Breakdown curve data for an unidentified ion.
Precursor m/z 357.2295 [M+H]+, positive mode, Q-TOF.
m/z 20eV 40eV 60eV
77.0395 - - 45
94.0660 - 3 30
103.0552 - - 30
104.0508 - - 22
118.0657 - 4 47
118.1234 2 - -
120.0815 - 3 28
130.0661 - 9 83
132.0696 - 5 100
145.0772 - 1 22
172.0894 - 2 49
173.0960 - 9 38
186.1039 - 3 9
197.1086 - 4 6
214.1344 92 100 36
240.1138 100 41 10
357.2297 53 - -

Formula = C20H28N4O2
Smiles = CCCC(C)(CO)NC(=O)Nc1c(C)c(C2CC2)nn1-c1ccccc1
